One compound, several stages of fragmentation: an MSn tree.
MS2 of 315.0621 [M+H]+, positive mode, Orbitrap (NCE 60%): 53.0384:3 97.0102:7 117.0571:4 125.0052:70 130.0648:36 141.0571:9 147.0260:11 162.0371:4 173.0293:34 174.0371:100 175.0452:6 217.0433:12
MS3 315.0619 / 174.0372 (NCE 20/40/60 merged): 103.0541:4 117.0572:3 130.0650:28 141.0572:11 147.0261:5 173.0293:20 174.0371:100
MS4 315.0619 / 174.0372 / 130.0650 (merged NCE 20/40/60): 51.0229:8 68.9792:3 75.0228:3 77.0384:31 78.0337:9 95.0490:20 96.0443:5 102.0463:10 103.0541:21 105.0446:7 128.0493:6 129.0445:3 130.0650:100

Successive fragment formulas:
C16H15N2OS2+, minus C6H7NOS gives C10H8NS+, minus CS gives C9H8N+
Question: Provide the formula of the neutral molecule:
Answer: C16H14N2OS2
Question: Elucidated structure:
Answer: Cc1ccc(C(=O)NCc2cccnc2-c2ccsc2)s1
